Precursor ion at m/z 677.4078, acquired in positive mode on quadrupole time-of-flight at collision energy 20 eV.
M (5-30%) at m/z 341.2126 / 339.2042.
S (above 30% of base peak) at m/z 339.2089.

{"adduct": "[2M+H]+", "formula": "C21H26N2O2"}
